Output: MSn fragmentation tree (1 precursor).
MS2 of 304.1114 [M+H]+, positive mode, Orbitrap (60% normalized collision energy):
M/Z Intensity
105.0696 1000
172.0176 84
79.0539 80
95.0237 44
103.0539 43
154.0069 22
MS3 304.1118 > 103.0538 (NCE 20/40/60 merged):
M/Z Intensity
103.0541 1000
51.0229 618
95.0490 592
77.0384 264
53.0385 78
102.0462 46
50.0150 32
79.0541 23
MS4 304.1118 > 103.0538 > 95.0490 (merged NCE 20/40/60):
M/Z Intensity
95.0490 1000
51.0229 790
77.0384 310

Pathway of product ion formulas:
C15H18N3O2S+ -(C7H11N3O2S)-> C8H7+
FORMULA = C15H17N3O2S
SMILES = CCOC(=O)c1cnc(SCc2ccc(C)cc2)nc1N
